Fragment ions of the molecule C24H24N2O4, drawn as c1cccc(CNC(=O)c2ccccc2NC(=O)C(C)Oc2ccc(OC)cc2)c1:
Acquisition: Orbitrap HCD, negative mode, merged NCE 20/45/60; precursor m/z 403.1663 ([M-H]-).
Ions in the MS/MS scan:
92.0500 ... 94
108.0211 ... 1000
123.0446 ... 253
131.0371 ... 34
144.0449 ... 29
146.0606 ... 122
183.0682 ... 48
225.1026 ... 147
233.0713 ... 193
235.0870 ... 30
242.0816 ... 34
261.1026 ... 117
279.1132 ... 252
316.1211 ... 24
403.1658 ... 939
